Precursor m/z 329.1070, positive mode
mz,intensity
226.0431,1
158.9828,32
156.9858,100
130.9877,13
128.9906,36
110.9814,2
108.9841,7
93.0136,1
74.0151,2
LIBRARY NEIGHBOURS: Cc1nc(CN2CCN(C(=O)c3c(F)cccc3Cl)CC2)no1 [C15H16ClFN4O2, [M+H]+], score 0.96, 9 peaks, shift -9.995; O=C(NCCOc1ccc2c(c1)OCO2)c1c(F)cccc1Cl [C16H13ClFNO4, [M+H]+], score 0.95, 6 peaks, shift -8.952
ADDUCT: [M+H]+
FORMULA: C15H18ClFN2O3
PRECURSOR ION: C15H19ClFN2O3+
FRAGMENTS: 156.9858 C7H3ClFO+, 128.9906 C6H3ClF+, 108.9841 C6H2Cl+
SMILES: COC(=O)CCN1CCN(C(=O)c2c(F)cccc2Cl)CC1
INSTRUMENT: Bruker timsTOF Pro 2
COLLISION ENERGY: 60 eV
CCS: 174.3
